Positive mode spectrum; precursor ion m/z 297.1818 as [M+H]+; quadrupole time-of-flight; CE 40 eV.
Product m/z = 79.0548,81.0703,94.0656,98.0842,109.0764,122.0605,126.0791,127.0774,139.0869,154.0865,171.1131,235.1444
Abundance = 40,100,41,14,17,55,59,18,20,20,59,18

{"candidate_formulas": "C15H24N2O4 (+3.1 ppm), C13H29FN2S2 (-3.7 ppm), C10H22F2N6O2 (-9.1 ppm); 21 CHNOPSFCl formulas within 10 ppm", "formula": "C15H24N2O4", "precursor_ion": "C15H25N2O4+", "smiles": "COCC1(c2noc(C3CCCOCC3)n2)CCOCC1"}
